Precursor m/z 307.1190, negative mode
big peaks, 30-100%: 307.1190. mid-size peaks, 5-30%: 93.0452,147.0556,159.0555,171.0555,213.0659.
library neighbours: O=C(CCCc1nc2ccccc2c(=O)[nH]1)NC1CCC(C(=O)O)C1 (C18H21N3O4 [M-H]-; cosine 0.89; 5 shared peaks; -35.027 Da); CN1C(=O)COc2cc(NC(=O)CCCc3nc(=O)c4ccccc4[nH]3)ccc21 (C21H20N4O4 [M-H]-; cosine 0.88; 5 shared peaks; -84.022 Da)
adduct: [M-H]-
formula: C17H16N4O2
rdbe: 12
smiles: O=C(CCCc1nc(=O)c2ccccc2[nH]1)Nc1ccncc1
instrument: Orbitrap ID-X
collision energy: NCE 20%
